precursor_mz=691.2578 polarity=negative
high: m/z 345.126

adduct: [2M-H]-
formula: C18H19FN2O4
instrument: Bruker timsTOF Pro 2
collision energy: 20 eV
ccs: 258.1
